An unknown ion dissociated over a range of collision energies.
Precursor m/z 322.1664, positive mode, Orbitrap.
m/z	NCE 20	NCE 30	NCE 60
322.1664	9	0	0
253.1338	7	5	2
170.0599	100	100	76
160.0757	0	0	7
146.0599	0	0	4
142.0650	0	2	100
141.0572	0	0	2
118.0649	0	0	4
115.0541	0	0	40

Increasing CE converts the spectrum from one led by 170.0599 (C11H8NO+) to one led by 142.0650 (C10H8N+).
1. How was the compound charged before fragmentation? [M+H]+
2. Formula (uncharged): C18H19N5O
3. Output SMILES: n1(CC2CCCN2C(=O)c2ccc(-n3cccc3)cc2)nccn1
